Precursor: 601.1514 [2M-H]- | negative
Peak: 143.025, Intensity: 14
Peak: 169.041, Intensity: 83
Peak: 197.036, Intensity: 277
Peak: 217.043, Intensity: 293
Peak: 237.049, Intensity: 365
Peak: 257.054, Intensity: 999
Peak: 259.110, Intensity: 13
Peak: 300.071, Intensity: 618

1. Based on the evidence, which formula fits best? C11H10F3N5O2
2. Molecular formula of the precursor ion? C22H19F6N10O4-
3. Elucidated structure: O=C(CCC(F)(F)F)Nc1ccc(-n2nn[nH]c2=O)cc1
4. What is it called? 4,4,4-trifluoro-N-[4-(5-oxo-4,5-dihydro-1H-1,2,3,4-tetrazol-1-yl)phenyl]butanamide
5. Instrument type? Bruker timsTOF Pro 2
6. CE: 20/40/60 eV combined
7. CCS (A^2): 224.2
